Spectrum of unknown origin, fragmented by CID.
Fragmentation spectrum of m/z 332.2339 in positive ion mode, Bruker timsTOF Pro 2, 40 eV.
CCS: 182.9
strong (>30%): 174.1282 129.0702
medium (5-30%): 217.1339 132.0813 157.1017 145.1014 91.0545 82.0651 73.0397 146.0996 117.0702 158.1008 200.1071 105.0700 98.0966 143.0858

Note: [M+H]+ assumed; M = 332.2339 - 1.0073 = 331.2266 Da.
Neutral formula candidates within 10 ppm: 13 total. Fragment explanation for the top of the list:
C12H29N9S -0.1 ppm, 15%
C19H29N3O2 +2.0 ppm, 96%
C9H27F2N9O2 +3.2 ppm, 31%
C14H30ClN7 +4.5 ppm, 14%
C12H26FN9O +6.6 ppm, 25%
Highest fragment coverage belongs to C19H29N3O2, which deviates by +2.0 ppm and has RDBE 7.
Taking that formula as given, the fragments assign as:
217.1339 C13H17N2O+, loss of C6H13NO
174.1282 C12H16N+, loss of C7H14N2O2
157.1017 C12H13+, loss of C7H17N3O2
145.1014 C11H13+, loss of C8H17N3O2
132.0813 C9H10N+, loss of C10H20N2O2
129.0702 C10H9+, loss of C9H21N3O2
91.0545 C7H7+, loss of C12H23N3O2
82.0651 C5H8N+, loss of C14H22N2O2
73.0397 C2H5N2O+, loss of C17H25NO
Fragment-to-structure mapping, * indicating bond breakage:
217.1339 *C(=O)N1CCC(CN)(c2ccccc2)CC1
It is 4-(aminomethyl)-N-(2,2-dimethyloxolan-3-yl)-4-phenylpiperidine-1-carboxamide, C19H29N3O2; SMILES string CC1(C)OCCC1NC(=O)N1CCC(CN)(c2ccccc2)CC1.
